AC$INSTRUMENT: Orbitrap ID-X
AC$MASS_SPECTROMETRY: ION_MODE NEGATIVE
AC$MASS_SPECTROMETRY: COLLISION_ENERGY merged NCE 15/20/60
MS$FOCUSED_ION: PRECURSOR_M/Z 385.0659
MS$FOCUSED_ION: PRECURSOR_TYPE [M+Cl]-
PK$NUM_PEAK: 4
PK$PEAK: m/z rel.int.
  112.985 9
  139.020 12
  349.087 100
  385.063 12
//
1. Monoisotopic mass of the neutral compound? 350.0968
2. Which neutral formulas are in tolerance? C12H24ClFO6S (-0.3 ppm), C16H19ClN4OS (-0.9 ppm), C12H20FN4O3PS (-3.6 ppm), C9H15F5N6OS (+4.8 ppm); 57 CHNOPSFCl formulas within 5 ppm
3. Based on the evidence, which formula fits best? C16H19ClN4OS
4. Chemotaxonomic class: Aryl thioethers
5. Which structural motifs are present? amide; thioether; benzene ring; pyrimidine; aryl chloride
6. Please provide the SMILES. c1c(NCc2ccc(Cl)cc2)ncnc1SCC(=O)NCCC
